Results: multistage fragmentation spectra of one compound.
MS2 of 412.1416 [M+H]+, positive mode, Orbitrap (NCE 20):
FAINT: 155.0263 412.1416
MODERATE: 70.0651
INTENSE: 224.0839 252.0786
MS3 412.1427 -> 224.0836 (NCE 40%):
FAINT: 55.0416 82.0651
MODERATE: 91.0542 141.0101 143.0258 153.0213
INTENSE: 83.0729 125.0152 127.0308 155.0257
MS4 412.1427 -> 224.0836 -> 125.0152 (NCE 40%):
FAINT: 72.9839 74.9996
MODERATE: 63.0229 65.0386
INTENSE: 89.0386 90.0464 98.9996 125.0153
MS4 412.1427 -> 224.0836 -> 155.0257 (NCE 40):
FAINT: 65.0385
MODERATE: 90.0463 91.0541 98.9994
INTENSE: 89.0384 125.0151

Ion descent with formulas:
C22H23ClN3O3+ -(C10H8N2O2)-> C12H15ClNO+ -(C5H9NO)-> C7H6Cl+
C22H23ClN3O3+ -(C10H8N2O2)-> C12H15ClNO+ -(C4H7N)-> C8H8ClO+
Formula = C22H22ClN3O3
Smiles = Cc1cccc(-c2noc(C3CCCN3C(=O)COc3ccc(Cl)cc3C)n2)c1
Name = 2-(4-CHLORO-2-METHYLPHENOXY)-1-{2-[3-(3-METHYLPHENYL)-1,2,4-OXADIAZOL-5-YL]PYRROLIDIN-1-YL}ETHAN-1-ONE
